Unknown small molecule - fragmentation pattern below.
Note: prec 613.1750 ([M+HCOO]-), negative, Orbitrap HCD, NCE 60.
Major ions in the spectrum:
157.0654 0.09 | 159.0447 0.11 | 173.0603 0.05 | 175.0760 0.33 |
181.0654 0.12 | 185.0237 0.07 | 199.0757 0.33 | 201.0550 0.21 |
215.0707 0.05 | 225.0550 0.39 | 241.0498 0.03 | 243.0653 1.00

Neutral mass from [M+HCOO]-: 613.1750 - 44.9982 = 568.1768 Da.
Searched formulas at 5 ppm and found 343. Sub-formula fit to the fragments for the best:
C30H32O9S +0.2 ppm, 100%
C28H26F2N4O7 -0.3 ppm, 100%
C22H28N6O12 +0.5 ppm, 100%
C26H32O14 -4.2 ppm, 100%
Parsimony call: C26H32O14 (-4.2 ppm, RDBE 11) beats C30H32O9S, which covers the fragments equally but needs more heteroatom kinds.
Peak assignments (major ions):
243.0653 C14H11O4-, loss of C13H22O12
225.0550 C14H9O3-, loss of C13H24O13
215.0707 C13H11O3-, loss of C14H22O13
201.0550 C12H9O3-, loss of C15H24O13
199.0757 C13H11O2-, loss of C14H22O14
185.0237 C11H5O3-, loss of C16H28O13
181.0654 C13H9O-, loss of C14H24O15
173.0603 C11H9O2-, loss of C16H24O14
159.0447 C10H7O2-, loss of C17H26O14
Which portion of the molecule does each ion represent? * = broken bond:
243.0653 *Oc1cc(O)cc(C=Cc2ccc(O*)cc2O)c1
We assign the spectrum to Mulberroside A, formula C26H32O14, SMILES OCC1OC(Oc2cc(O)cc(C=Cc3ccc(OC4OC(CO)C(O)C(O)C4O)cc3O)c2)C(O)C(O)C1O.
Class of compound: Phenylpropanoids and polyketides > Stilbenes > Stilbene glycosides
